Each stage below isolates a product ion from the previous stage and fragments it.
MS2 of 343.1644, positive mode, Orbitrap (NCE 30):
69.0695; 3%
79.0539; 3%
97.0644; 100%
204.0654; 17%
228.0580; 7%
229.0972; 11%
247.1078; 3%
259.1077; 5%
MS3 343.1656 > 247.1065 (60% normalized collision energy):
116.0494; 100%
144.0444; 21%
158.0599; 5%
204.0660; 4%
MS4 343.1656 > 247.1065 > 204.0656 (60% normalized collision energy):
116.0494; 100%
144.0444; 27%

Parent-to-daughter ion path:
C19H23N2O4+ -(C6H8O)-> C13H15N2O3+ -(C2H5N)-> C11H10NO3+
ADDUCT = [M+H]+
FORMULA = C19H22N2O4
SMILES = Cc1oc(-c2ccccc2)nc1C(=O)N1CCOC2(CCCOC2)C1
NAME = 4-(5-methyl-2-phenyl-1,3-oxazole-4-carbonyl)-1,8-dioxa-4-azaspiro[5.5]undecane
